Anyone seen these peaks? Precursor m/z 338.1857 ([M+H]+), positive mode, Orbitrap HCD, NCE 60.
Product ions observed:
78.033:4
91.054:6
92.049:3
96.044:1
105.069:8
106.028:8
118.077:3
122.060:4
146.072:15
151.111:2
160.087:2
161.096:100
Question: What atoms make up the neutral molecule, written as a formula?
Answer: C20H23N3O2
Question: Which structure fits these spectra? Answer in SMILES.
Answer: CC1=NN(C(=O)c2ccc(C(C)(C)C)cc2)C(O)(c2cccnc2)C1
